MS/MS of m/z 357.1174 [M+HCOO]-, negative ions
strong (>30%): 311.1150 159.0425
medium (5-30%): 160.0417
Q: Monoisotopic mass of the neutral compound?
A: 312.1198
Q: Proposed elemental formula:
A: C14H15F3N4O
Q: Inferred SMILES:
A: Cc1nnc(CNC(=O)Cc2cccc(C(F)(F)F)c2)n1C
Q: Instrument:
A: Bruker timsTOF Pro 2
Q: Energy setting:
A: 20/40/60 eV combined
Q: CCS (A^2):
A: 178.9
